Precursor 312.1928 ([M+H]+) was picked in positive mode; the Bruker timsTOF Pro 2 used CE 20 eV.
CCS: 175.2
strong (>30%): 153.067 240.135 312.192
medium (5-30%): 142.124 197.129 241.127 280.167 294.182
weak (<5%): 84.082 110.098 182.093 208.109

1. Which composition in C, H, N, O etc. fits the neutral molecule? C15H25N3O4
2. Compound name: 4-[1-(2-methoxyethyl)-1H-pyrazole-3-carbonyl]-6-(methoxymethyl)-2,2-dimethylmorpholine
3. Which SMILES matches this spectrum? COCCn1ccc(C(=O)N2CC(COC)OC(C)(C)C2)n1
